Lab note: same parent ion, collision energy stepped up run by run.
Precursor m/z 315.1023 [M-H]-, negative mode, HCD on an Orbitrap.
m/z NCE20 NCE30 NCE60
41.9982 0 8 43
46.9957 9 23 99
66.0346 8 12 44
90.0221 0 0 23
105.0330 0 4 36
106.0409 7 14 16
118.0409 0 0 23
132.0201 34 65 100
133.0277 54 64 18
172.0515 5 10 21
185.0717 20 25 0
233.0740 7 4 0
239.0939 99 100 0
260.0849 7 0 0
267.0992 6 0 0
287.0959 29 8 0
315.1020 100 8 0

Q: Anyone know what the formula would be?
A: C14H16N6OS
Q: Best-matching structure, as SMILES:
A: CSCCC(C(=O)Nc1ccn2nnnc2c1)n1cccc1
